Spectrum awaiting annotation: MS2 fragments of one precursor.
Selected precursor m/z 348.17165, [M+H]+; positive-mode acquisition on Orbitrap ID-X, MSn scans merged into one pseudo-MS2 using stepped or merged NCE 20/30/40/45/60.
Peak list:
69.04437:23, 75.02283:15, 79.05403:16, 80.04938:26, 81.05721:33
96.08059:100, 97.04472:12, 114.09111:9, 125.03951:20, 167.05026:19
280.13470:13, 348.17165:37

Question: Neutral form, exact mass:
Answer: 347.1645
Question: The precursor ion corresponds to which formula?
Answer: C18H23FN3O3+
Question: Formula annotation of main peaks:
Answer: 96.08059 C6H10N+, 81.05721 C5H7N+, 80.04938 C5H6N+
Question: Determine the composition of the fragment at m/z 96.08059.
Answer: C6H10N+
Question: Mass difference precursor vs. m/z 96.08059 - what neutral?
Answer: C12H13FN2O3
Question: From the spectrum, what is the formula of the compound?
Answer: C18H22FN3O3
Question: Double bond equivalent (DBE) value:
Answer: 9
Question: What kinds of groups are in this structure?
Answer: amide; alcohol; benzene ring; imidazole; aryl fluoride
Question: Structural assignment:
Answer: O=C(CCOc1ccccc1F)NC1CC(Cn2ccnc2)CC1O
